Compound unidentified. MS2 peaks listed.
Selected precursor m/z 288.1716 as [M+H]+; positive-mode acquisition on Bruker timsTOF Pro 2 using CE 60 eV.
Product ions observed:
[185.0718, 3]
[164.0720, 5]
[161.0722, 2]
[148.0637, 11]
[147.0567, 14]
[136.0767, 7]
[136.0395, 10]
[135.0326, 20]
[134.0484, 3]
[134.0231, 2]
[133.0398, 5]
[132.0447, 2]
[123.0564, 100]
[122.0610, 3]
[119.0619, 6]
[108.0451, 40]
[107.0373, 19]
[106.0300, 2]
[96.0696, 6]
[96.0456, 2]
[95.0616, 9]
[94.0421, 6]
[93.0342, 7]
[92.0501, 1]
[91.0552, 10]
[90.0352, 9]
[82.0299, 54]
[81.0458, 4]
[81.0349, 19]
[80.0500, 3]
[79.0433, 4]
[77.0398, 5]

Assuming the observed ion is [M+H]+, M is 288.1716 - 1.0073 = 287.1643 Da.
10 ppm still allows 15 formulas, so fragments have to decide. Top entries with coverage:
C13H22FN3O3 -0.7 ppm, 80%
C16H21N3O2 +3.3 ppm, 98%
C11H22ClN7 +6.3 ppm, 71%
C13H25N3O2S -8.4 ppm, 75%
C9H18FN9O +8.7 ppm, 89%
Peak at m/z 164.0720: consistent with C9H10NO2+ from C16H21N3O2, impossible for C9H18FN9O.
Fragment-based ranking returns C16H21N3O2; error = +3.3 ppm, RDBE = 8.
Which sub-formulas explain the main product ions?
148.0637 C8H8N2O+, loss of C8H14NO
147.0567 C8H7N2O+, loss of C8H15NO
123.0564 C6H7N2O+, loss of C10H15NO
108.0451 C6H6NO+, loss of C10H16N2O
107.0373 C6H5NO+, loss of C10H17N2O
95.0616 C5H7N2+, loss of C11H15NO2
91.0552 C7H7+, loss of C9H15N3O2
Suggested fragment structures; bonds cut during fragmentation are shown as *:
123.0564 *C(=O)c1cn(C)nc1C
95.0616 *c1cn(C)nc1C
Our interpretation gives N-(4-ethoxyphenyl)-N-ethyl-1,3-dimethyl-1H-pyrazole-4-carboxamide (C16H21N3O2): CCOc1ccc(N(CC)C(=O)c2cn(C)nc2C)cc1
